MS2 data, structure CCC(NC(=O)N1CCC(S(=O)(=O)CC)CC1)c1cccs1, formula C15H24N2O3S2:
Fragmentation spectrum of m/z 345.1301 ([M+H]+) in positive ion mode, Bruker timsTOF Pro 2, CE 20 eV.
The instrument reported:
No.	Product m/z	relative abundance (%)
1	97.011	5
2	125.043	49
3	178.090	17
4	204.070	100
5	221.096	11
6	222.080	4
7	261.128	55
8	345.131	3
